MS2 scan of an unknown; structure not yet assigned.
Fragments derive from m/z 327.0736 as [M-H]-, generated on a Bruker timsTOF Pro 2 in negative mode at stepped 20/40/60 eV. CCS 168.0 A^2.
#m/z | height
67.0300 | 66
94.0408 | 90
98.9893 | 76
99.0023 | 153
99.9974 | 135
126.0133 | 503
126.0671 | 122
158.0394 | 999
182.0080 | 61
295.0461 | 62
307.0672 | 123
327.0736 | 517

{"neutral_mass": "328.0806", "precursor_ion": "C13H13F2N4O2S-", "fragments": "307.0672 C13H12FN4O2S-; 158.0394 C5H8N3OS-; 126.0133 C4H4N3S-; 99.9974 C2H2N3S-; 99.0023 C3H3N2S-", "neutral_losses": "FH (hydrogen fluoride) to 307.0672", "formula": "C13H14F2N4O2S", "rdbe": "8", "groups": "amide, methoxy, thioether, benzene ring, aryl fluoride", "smiles": "Fc1ccc(F)c(NC(=O)CSc2nncn2CCOC)c1"}
